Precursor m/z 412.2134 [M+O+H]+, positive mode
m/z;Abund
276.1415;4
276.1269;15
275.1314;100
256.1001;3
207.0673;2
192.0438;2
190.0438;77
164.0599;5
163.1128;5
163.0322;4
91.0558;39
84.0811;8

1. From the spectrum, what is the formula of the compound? C22H26FN5O
2. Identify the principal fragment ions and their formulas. 276.1269 C13H15FN5O+; 275.1314 C14H16FN4O+; 256.1001 C13H11FN5+; 164.0599 C8H7FN3+; 84.0811 C5H10N+
3. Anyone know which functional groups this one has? amide, tertiary amine, benzene ring, aryl fluoride
4. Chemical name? N-{1-[benzyl(methyl)amino]-3-methylbutan-2-yl}-3-fluoro-4-(1H-1,2,4-triazol-1-yl)benzamide
5. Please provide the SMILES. CC(C)C(CN(C)Cc1ccccc1)NC(=O)c1ccc(-n2cncn2)c(F)c1
6. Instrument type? Bruker timsTOF Pro 2
7. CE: 40 eV
8. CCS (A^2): 206.2
